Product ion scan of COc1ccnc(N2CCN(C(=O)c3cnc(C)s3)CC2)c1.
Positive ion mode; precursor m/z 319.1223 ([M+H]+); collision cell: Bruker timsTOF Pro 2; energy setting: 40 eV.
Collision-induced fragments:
tall (over 30%): 98.006,126.001
medium (5 to 30%): 151.087,169.044
short (up to 5%): 125.071,149.071,192.114
